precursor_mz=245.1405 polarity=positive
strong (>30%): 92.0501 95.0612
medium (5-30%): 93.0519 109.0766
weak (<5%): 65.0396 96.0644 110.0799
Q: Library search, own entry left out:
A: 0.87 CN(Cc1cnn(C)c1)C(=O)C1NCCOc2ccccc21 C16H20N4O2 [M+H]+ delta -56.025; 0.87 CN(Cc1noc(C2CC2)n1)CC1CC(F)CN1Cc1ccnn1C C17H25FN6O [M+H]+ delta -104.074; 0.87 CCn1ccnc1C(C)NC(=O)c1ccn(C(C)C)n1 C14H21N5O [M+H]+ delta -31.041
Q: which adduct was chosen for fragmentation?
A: [M+H]+
Q: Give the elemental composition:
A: C13H16N4O
Q: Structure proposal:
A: C(CC(=O)Nc1ncccc1C)c1cnn(C)c1
Q: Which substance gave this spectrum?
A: 3-(1-methyl-1H-pyrazol-4-yl)-N-(3-methylpyridin-2-yl)propanamide
Q: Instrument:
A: Bruker timsTOF Pro 2
Q: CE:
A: 60 eV
Q: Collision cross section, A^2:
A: 151.0
